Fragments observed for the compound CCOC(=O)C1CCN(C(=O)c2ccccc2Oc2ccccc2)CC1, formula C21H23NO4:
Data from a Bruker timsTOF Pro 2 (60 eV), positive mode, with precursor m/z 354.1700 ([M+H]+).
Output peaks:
[197.060,100]
[169.064,6]
[168.057,8]
[141.070,41]
[121.029,6]
[115.055,26]
[77.039,10]
CCS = 187.6
